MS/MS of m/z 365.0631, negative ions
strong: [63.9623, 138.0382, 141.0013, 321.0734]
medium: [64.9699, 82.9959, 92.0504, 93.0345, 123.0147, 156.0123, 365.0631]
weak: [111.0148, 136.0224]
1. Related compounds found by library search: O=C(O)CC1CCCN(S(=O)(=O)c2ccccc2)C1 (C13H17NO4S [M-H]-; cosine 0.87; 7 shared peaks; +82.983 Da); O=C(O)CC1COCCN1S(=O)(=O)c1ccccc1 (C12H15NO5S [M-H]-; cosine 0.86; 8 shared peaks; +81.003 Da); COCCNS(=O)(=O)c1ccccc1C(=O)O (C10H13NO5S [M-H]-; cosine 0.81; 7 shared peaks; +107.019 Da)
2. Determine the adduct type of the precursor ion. [M-H]-
3. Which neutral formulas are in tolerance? C16H18N2O4S2 (-1.2 ppm), C17H19O5PS (+3.5 ppm), C10H23ClN2O6S2 (+4.8 ppm); 79 CHNOPSFCl formulas within 5 ppm
4. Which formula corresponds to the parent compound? C16H18N2O4S2
5. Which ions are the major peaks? 321.0734 C15H17N2O2S2-; 156.0123 C6H6NO2S-; 141.0013 C6H5O2S-; 138.0382 C7H8NS-; 123.0147 C6H5NS-; 82.9959 C4H3S-; 64.9699 HO2S-; 63.9623 O2S-
6. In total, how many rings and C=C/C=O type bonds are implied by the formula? 9
7. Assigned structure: O=C(O)c1sccc1CN1CCN(S(=O)(=O)c2ccccc2)CC1
8. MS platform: Orbitrap ID-X, MSn scans merged into one pseudo-MS2
9. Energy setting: merged NCE 15/20/40/60
